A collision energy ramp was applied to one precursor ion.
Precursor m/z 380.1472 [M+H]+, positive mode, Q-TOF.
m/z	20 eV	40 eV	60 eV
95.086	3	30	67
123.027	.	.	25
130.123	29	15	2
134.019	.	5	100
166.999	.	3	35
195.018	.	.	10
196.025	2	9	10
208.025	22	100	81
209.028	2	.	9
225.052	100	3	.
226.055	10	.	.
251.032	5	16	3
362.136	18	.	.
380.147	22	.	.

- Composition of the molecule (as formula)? C18H25N3O2S2
- In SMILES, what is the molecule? Cc1nc(-c2ccc(CCNC(=O)NC3CCCCC3CO)s2)cs1
